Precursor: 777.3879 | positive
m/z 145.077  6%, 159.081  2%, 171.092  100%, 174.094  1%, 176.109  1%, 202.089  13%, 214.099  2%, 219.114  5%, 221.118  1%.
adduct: [2M+H]+
neutral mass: 388.1899
formula: C23H24N4O2
fragments: 219.114 C12H15N2O2+, 171.092 C11H11N2+, 145.077 C9H9N2+
rdbe: 14
groups: phenol, urea, benzene ring, pyrazole
smiles: CC(NC(=O)N1CC=C(c2ccc(O)cc2)CC1)c1ccc(-n2cccn2)cc1
instrument: Bruker timsTOF Pro 2
collision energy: 60 eV
ccs: 277.2
